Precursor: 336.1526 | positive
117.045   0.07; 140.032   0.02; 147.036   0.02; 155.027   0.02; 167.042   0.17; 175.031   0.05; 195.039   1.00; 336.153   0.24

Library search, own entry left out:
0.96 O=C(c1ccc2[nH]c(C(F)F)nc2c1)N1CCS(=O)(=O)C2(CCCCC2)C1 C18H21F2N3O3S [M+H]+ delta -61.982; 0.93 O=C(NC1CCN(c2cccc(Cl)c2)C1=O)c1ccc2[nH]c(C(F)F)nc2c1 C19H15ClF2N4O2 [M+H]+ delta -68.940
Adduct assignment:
[M+H]+
Top-ranked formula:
C17H19F2N3O2
Which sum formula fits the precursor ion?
C17H20F2N3O2+
Peak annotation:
195.039 C9H5F2N2O+; 167.042 C8H5F2N2+
Substructures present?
amide, benzene ring, imidazole
Connectivity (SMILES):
C(F)(F)c1nc2c(C(=O)N(CC3CCOC3)C3CC3)cccc2[nH]1
Instrument:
Bruker timsTOF Pro 2
Collision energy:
20/40/60 eV combined
Collision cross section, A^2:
170.5
